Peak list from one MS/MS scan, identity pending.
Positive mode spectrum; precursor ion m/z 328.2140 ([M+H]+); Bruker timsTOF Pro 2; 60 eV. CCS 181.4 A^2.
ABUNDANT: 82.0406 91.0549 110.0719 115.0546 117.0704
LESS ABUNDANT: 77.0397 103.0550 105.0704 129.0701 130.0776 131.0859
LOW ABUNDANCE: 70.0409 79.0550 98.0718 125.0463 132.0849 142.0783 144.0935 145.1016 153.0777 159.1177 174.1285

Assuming [M+H]+, subtracting the adduct gives 328.2140 - 1.0073 = 327.2067 Da for the neutral.
17 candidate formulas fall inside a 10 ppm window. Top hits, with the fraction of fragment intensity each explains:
C15H26FN5O2 -1.0 ppm, 87%
C18H25N5O +2.5 ppm, 96%
C16H30N3O2P -2.6 ppm, 84%
Looks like C18H25N5O is the answer: fragments fit, +2.5 ppm, RDBE 9.
Assign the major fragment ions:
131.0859 C10H11+, loss of C8H15N5O
129.0701 C10H9+, loss of C8H17N5O
117.0704 C9H9+, loss of C9H17N5O
115.0546 C9H7+, loss of C9H19N5O
110.0719 C5H8N3+, loss of C13H18N2O
105.0704 C8H9+, loss of C10H17N5O
103.0550 C8H7+, loss of C10H19N5O
91.0549 C7H7+, loss of C11H19N5O; benzyl/tropylium
82.0406 C3H4N3+, loss of C15H22N2O
Fragment-to-structure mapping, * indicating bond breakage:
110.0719 *Cc1ncnn1CC
105.0704 *CC(*)c1ccccc1
103.0550 *CC(*)c1ccccc1
91.0549 *C(*)c1ccccc1
So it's n1cnc(CNC(=O)N2CC(C)(C)CC2c2ccccc2)n1CC, which fits C18H25N5O.
Heads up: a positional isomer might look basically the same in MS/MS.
